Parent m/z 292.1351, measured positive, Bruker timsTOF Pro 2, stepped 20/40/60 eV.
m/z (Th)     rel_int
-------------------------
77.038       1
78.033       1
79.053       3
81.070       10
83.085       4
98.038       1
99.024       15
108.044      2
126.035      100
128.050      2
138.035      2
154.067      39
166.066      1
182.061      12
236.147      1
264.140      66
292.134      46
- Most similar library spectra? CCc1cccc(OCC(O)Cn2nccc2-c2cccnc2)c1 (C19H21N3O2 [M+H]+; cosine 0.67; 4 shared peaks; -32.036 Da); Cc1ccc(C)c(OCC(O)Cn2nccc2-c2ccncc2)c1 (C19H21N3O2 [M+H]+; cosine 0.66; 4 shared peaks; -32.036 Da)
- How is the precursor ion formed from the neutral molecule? [M+H-H2O]+
- Exact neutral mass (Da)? 309.1376
- Predicted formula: C16H20FNO4
- What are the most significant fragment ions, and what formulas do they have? 264.140 C15H19FNO2+, 154.067 C8H9FNO+, 126.035 C6H5FNO+
- Which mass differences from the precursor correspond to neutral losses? CO (carbon monoxide) to 264.140
- Substructure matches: carboxylic acid; amide; benzene ring; aryl fluoride
- Structural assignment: CCOc1ccc(NC(=O)C2CCCC(C(=O)O)C2)c(F)c1
